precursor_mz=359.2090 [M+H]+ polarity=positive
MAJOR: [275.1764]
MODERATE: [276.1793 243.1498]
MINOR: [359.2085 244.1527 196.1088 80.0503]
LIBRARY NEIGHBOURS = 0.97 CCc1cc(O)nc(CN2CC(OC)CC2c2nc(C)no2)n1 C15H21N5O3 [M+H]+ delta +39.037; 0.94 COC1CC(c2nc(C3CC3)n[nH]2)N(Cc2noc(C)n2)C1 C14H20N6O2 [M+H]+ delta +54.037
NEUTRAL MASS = 358.2005
FORMULA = C19H26N4O3
FRAGMENTS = 275.1764 C16H23N2O2+, 243.1498 C15H19N2O+
SMILES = CCN(C(=O)CN1CC(OC)CC1c1nc(C)no1)c1ccccc1C
INSTRUMENT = Bruker timsTOF Pro 2
COLLISION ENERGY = 20 eV
